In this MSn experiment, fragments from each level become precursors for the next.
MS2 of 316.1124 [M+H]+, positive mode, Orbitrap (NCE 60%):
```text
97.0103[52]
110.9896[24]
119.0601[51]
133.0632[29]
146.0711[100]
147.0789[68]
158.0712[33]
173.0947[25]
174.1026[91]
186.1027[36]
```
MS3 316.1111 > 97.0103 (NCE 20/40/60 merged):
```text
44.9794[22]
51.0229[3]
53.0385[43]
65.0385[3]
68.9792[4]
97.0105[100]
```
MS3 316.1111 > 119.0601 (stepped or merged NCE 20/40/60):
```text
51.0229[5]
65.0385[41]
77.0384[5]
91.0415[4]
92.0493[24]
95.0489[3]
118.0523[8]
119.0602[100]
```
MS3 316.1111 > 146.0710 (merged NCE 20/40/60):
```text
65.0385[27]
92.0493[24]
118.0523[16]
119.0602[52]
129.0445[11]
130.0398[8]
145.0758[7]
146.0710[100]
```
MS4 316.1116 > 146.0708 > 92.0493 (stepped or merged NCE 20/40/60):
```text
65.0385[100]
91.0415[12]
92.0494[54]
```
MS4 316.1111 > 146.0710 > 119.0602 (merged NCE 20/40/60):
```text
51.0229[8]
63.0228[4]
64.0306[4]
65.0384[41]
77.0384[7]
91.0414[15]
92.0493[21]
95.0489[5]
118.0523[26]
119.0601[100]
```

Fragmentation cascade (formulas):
C16H18N3O2S+ -(C11H13N3O2)-> C5H5S+
C16H18N3O2S+ -(C9H11NO2S)-> C7H7N2+
C16H18N3O2S+ -(C8H10O2S)-> C8H8N3+ -(C2H2N2)-> C6H6N+
C16H18N3O2S+ -(C8H10O2S)-> C8H8N3+ -(CHN)-> C7H7N2+
FORMULA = C16H17N3O2S
SMILES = O=C(Cn1c(NCCCO)nc2ccccc21)c1cccs1
